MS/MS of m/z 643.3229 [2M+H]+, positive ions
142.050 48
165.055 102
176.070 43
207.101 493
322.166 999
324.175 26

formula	C17H23NO5
fragments	322.166 C17H24NO5+, 207.101 C12H15O3+, 165.055 C9H9O3+
groups	carboxylic acid, amide, benzene ring, pyrrolidine
smiles	CCCOc1ccc(C(=O)N2CCC(C(=O)O)C2)cc1OCC
instrument	Bruker timsTOF Pro 2
collision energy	40 eV
ccs	247.3
